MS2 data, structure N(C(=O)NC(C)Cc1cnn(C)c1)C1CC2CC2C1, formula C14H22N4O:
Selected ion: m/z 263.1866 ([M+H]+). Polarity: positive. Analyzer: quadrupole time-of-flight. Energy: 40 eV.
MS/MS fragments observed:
[166.098, 0.072] C8H12N3O+ | [123.092, 1.000] C7H11N2+ | [96.081, 0.069] C6H10N+ | [95.061, 0.813] C5H7N2+ | [83.061, 0.046] C4H7N2+ | [82.065, 0.047] C5H8N+ | [81.070, 0.142] C6H9+ | [79.055, 0.077] C6H7+.
CCS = 167.1
